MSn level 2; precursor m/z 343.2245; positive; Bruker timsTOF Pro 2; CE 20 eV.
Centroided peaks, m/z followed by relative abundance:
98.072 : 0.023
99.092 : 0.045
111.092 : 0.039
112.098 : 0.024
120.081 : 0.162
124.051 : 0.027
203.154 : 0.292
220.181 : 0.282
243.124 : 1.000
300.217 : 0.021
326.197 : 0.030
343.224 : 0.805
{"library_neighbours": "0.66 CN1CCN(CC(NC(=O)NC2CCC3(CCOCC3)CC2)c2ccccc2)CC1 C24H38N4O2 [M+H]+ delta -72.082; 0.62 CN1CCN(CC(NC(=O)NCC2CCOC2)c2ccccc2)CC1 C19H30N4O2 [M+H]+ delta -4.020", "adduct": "[M+H]+", "formula": "C18H26N6O", "fragments": "243.124 C13H15N4O+, 220.181 C13H22N3+, 203.154 C13H19N2+, 120.081 C8H10N+, 111.092 C6H11N2+, 99.092 C5H11N2+", "smiles": "CN1CCN(Cc2ccc(CNC(=O)Nc3ccn(C)n3)cc2)CC1"}
